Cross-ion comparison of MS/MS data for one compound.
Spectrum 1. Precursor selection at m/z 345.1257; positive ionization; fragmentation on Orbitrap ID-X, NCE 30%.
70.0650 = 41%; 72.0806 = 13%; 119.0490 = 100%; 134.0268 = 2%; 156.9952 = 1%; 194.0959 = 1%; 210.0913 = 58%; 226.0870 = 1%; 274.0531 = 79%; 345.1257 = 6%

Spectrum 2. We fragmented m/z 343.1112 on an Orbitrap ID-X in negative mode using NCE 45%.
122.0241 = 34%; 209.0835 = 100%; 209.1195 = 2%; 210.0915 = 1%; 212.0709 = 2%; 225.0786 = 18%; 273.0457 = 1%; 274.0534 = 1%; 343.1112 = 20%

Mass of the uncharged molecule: 344.1184 from 345.1257 as [M+H]+; 344.1185 from 343.1112 as [M-H]-.
Q: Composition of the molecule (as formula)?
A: C18H20N2O3S
Q: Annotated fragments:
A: from the [M-H]- precursor, 209.0835 C14H11NO-
Q: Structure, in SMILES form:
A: c1cc(C)cc(C(=O)Nc2ccc(S(=O)(=O)N3CCCC3)cc2)c1
Q: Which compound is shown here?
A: 3-methyl-N-[4-(pyrrolidin-1-ylsulfonyl)phenyl]benzamide
